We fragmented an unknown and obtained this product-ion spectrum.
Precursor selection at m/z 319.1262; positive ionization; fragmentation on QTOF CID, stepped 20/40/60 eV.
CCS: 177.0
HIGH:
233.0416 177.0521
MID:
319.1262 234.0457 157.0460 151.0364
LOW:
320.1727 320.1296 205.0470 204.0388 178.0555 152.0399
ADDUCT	[M+H]+
FORMULA	C17H16F2N2O2
SMILES	NC1CCN(C(=O)c2ccc(Oc3ccc(F)cc3F)cc2)C1
NAME	(3R)-1-[4-(2,4-difluorophenoxy)benzoyl]pyrrolidin-3-amine
